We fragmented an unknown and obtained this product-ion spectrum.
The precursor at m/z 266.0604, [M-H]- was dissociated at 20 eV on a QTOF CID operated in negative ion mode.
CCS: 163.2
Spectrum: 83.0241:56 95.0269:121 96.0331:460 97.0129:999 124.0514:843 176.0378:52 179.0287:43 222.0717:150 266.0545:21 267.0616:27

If [M-H]- is correct, the neutral compound is 266.0604 + 1.0073 = 267.0677 Da.
Formula: C11H13N3O3S, -0.3 ppm, RDBE 7 (one of 28 candidates at 10 ppm).
Explaining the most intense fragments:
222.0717 C10H12N3OS-, loss of carbon dioxide (CO2)
124.0514 C5H6N3O-, loss of C6H6O2S
97.0129 C5H5S-, loss of C6H7N3O3
96.0331 C4H4N2O-, loss of C7H8NO2S
83.0241 C3H3N2O-, loss of C8H9NO2S
Solution: 3-({methyl[(3-methyl-1,2,4-oxadiazol-5-yl)methyl]amino}methyl)thiophene-2-carboxylic acid (C11H13N3O3S), SMILES Cc1noc(CN(C)Cc2ccsc2C(=O)O)n1.
